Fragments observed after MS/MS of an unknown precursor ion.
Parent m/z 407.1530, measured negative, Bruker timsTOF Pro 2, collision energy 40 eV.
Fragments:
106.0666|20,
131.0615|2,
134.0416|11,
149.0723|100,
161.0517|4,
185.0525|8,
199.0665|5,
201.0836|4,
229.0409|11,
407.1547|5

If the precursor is [M-H]-, then M = 407.1530 + 1.0073 = 408.1603 Da.
Mass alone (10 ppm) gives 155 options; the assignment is C22H21FN4O3, error +1.2 ppm, RDBE 14.
Top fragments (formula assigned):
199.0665 C12H8FN2-, loss of C10H12N2O3
185.0525 C11H6FN2-, loss of C11H14N2O3
161.0517 C9H6FN2-, loss of C13H14N2O3
149.0723 C8H9N2O-, loss of C14H11FN2O2
106.0666 C7H8N-, loss of C15H12FN3O3
Correct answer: Cc1cc(NC(=O)C2CCOC2c2ccnn2-c2ccc(F)cc2)ccc1C(N)=O with formula C22H21FN4O3
